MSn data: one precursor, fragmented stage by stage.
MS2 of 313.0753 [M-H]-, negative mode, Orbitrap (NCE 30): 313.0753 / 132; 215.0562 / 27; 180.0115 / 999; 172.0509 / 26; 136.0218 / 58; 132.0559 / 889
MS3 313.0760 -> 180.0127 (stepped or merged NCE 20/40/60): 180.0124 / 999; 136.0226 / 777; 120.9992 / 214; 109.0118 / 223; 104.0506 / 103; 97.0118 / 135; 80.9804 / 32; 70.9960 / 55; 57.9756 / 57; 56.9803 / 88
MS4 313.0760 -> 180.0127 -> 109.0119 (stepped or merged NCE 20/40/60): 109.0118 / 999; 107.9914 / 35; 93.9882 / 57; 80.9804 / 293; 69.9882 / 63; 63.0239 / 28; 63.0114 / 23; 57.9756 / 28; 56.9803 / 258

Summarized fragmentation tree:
C15H13N4O2S- -(C7H7N3)-> C8H6NO2S- -(C2HNO2)-> C6H5S-
FORMULA	C15H14N4O2S
SMILES	Cc1ccsc1C(=O)NCC(=O)Nc1nc2ccccc2[nH]1
NAME	N-(1H-1,3-BENZODIAZOL-2-YL)-2-[(3-METHYLTHIOPHEN-2-YL)FORMAMIDO]ACETAMIDE
